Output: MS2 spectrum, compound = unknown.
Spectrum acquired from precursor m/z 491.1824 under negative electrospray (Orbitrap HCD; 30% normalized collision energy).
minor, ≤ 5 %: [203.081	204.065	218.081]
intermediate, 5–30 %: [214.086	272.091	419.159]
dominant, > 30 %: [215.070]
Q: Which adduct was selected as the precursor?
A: [M-H]-
Q: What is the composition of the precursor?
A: C27H27N2O7-
Q: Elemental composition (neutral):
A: C27H28N2O7
Q: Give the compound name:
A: EiM07-17368
Q: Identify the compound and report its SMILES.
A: Cc1cc(OCC(=O)NC(Cc2ccccc2)C(=O)NCCC(=O)O)c2c3c(c(=O)oc2c1)CCC3
